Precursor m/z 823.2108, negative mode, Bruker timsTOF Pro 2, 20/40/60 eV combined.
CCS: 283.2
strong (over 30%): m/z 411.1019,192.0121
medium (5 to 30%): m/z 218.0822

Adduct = [2M-H]-
Formula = C21H20N2O5S
Fragments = 411.1019 C21H19N2O5S-; 218.0822 C12H12NO3-
Smiles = Cc1ccc(CC(CNC(=O)c2ccc(NC(=O)c3ccco3)s2)C(=O)O)cc1
